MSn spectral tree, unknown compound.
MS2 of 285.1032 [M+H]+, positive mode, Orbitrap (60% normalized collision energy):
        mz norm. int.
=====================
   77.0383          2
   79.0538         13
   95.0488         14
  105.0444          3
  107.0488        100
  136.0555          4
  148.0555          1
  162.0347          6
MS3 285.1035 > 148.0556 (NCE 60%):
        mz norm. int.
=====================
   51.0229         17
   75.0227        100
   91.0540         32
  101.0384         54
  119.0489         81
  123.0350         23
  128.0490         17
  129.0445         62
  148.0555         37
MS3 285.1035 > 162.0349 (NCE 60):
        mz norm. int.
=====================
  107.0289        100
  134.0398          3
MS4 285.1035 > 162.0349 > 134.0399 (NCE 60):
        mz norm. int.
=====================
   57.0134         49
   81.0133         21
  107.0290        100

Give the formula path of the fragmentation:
C16H14FN2O2+ -(C7H9NO)-> C9H5FNO+ -(CO)-> C8H5FN+
- What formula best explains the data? C16H13FN2O2
- Annotated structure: O=C(NCc1cccc(O)c1)c1cc2cc(F)ccc2[nH]1
